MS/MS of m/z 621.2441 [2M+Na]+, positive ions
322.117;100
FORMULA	C16H17N3O3
INSTRUMENT	Bruker timsTOF Pro 2
COLLISION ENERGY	20 eV
CCS	241.8
